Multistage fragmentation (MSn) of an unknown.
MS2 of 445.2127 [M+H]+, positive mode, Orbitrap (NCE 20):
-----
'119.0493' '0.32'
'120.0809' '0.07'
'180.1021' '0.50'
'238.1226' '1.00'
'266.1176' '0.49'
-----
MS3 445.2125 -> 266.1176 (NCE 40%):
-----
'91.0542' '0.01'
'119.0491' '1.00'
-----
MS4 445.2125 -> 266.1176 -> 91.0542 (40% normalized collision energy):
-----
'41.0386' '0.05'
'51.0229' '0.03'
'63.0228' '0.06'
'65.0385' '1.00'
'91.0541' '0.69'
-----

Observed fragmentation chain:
C27H29N2O4+ -(C10H13NO2)-> C17H16NO2+ -(C10H9NO2)-> C7H7+
FORMULA: C27H28N2O4
SMILES: COC(=O)C(Cc1ccccc1)NC(=O)C(Cc1ccccc1)NC(=O)c1ccc(C)cc1
